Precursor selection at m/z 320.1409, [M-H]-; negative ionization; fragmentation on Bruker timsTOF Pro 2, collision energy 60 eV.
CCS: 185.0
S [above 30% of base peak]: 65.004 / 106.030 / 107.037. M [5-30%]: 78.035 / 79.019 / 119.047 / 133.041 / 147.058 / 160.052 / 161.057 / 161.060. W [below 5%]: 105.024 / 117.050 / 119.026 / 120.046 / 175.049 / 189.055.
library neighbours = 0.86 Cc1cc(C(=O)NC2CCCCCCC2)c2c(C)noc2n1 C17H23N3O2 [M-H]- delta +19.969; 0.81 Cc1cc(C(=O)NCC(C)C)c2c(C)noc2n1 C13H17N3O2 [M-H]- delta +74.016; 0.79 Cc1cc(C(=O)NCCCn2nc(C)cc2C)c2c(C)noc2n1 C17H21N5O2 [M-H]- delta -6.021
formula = C19H19N3O2
smiles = Cc1cc(C(=O)NCc2ccc3c(c2)CCC3)c2c(C)noc2n1
